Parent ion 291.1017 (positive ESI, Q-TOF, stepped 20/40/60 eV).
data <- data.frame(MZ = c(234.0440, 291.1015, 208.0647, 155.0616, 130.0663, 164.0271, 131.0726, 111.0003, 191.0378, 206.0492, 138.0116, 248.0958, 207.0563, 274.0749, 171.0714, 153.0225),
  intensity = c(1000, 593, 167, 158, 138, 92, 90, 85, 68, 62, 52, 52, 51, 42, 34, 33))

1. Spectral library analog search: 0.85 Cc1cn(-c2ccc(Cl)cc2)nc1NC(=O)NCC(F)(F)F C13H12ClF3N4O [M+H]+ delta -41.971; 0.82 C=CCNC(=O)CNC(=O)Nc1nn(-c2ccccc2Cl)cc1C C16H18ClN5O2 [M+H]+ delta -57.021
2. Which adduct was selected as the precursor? [M+H]+
3. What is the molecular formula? C14H15ClN4O
4. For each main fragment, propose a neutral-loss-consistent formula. 234.0440 C11H9ClN3O+, 208.0647 C10H11ClN3+, 206.0492 C10H9ClN3+, 191.0378 C10H8ClN2+, 111.0003 C6H4Cl+
5. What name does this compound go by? 1-[1-(4-chlorophenyl)-4-methyl-1H-pyrazol-3-yl]-3-(prop-2-en-1-yl)urea
6. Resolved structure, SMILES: c1cc(-n2cc(C)c(NC(=O)NCC=C)n2)ccc1Cl
